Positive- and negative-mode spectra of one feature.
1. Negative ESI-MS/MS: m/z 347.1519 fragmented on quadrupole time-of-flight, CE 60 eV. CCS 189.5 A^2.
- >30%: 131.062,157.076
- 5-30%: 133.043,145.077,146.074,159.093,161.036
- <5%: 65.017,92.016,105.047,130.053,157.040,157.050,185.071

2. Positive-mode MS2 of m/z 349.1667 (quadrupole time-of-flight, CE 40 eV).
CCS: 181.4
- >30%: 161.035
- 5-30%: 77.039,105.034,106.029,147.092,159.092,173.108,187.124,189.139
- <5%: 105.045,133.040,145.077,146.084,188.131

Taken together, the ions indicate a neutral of 348.1592 from 347.1519 as [M-H]-, 348.1594 from 349.1667 as [M+H]+.
Neutral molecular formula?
C20H20N4O2
Fragment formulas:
from the [M-H]- precursor, 161.036 C8H5N2O2-; 159.093 C10H11N2-; 157.076 C10H9N2-; 145.077 C9H9N2-; 133.043 C7H5N2O-
Predicted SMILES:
c1cc(C)c2c(c1)N(C(=O)c1cc(-c3ccco3)[nH]n1)CCN2C1CC1
